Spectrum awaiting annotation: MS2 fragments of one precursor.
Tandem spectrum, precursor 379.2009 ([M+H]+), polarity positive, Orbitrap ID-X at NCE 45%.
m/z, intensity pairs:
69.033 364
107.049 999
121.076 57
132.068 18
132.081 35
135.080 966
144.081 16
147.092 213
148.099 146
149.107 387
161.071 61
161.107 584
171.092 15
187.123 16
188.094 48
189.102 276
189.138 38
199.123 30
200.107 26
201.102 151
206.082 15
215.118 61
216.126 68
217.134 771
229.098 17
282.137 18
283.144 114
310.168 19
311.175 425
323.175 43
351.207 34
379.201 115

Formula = C23H26N2O3
Smiles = CCOc1ccc(CC(=O)Nc2ccc3c(c2)CCCN3C(=O)C2CC2)cc1
